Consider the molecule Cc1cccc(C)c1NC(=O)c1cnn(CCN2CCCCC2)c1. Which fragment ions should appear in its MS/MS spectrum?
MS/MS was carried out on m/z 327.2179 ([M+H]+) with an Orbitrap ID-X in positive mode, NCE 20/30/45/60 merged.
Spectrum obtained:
strong (>30%): 112.112 [C7H14N+] 327.218 [C19H27N4O+]
medium (5-30%): 56.049 [C3H6N+] 69.070 [C5H9+] 84.080 [C5H10N+]
weak (<5%): 44.049 [C2H6N+] 55.054 [C4H7+] 58.065 [C3H8N+]
